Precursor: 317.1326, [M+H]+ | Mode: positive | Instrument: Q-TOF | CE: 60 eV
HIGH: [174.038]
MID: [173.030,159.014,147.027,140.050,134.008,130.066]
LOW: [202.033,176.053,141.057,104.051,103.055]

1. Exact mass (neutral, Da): 316.1245
2. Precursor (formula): C17H21N2O2S+
3. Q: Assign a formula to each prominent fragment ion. 174.038 C10H8NS+; 173.030 C10H7NS+; 159.014 C9H5NS+
4. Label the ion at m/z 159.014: C9H5NS+
5. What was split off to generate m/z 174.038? C7H13NO2
6. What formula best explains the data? C17H20N2O2S
7. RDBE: 9
8. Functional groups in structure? amide; alcohol; benzene ring; thiazole
9. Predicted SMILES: c1(-c2cccc(C(=O)N(C)CC3(CO)CC3)c2)nc(C)cs1
10. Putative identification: N-{[1-(hydroxymethyl)cyclopropyl]methyl}-N-methyl-3-(4-methyl-1,3-thiazol-2-yl)benzamide
